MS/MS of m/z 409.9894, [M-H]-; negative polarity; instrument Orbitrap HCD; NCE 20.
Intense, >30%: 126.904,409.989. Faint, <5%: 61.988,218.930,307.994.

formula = C16H14INO4
name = 4-({[(4-iodophenoxy)acetyl]amino}methyl)benzoic acid
smiles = O=C(COc1ccc(I)cc1)NCc1ccc(C(=O)O)cc1
